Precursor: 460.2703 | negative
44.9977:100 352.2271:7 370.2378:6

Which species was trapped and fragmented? [M+HCOO]-. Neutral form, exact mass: 415.2723. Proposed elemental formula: C25H37NO4. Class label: Lipids and lipid-like molecules > Fatty Acyls > Eicosanoids. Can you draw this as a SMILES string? C(C)NC(=O)CCCC=CCC1C(O)CC(O)C1C=CC(O)CCc1ccccc1. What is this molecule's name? Bimatoprost. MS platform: Orbitrap ID-X. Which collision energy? NCE 20.
